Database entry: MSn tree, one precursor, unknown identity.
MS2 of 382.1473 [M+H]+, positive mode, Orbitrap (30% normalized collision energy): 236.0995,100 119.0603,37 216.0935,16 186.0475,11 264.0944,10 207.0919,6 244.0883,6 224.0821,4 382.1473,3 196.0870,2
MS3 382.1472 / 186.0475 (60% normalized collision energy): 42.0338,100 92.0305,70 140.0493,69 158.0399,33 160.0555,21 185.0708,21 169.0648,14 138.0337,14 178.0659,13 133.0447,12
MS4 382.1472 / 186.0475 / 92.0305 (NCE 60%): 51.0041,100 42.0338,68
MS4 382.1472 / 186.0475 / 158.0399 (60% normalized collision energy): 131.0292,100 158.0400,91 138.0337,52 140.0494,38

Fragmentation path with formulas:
C20H18F2N5O+, minus C13H12N2 gives C7H6F2N3O+
Give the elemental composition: C20H17F2N5O. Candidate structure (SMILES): C(=O)(Nc1cnn(C)c1C(F)F)C(c1ccccc1)n1cnc2ccccc21.
